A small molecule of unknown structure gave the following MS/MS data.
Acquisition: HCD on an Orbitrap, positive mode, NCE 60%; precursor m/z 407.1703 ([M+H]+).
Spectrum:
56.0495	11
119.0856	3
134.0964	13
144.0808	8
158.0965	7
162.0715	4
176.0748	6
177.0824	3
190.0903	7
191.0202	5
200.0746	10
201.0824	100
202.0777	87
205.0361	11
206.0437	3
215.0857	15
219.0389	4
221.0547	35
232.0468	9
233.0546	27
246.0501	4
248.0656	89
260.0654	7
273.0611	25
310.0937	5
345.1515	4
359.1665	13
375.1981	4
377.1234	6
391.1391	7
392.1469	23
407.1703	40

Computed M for [M+H]+: 407.1703 - 1.0073 = 406.1630
73 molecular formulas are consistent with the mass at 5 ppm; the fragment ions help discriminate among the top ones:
C23H23FN4S +0.7 ppm, 100%
C15H19FN10O3 +1.1 ppm, 95%
C13H21F3N10S +1.7 ppm, 94%
Most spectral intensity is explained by C23H23FN4S; it sits at +0.7 ppm with RDBE 14.
Consistent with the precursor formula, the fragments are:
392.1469 C22H21FN4S+, loss of a methyl radical (CH3)
391.1391 C22H20FN4S+, loss of CH4
377.1234 C21H18FN4S+, loss of C2H6
273.0611 C13H10FN4S+, loss of C10H14
260.0654 C13H11FN3S+, loss of C10H13N
176.0748 C10H9FN2+, loss of C13H15N2S
134.0964 C9H12N+, loss of C14H12FN3S
Structural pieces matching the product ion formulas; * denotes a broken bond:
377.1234 *c1cc(Nc2nc(-c3ccc(-n4cnc(C)c4)c(F)c3)cs2)c(C)cc1C
273.0611 *Nc1nc(-c2ccc(-n3cnc(C)c3)c(F)c2)cs1
260.0654 *c1nc(-c2ccc(-n3cnc(C)c3)c(F)c2)cs1
176.0748 *c1ccc(-n2cnc(C)c2)c(F)c1
Confirmed: CCc1cc(Nc2nc(-c3ccc(-n4cnc(C)c4)c(F)c3)cs2)c(C)cc1C (C23H23FN4S).
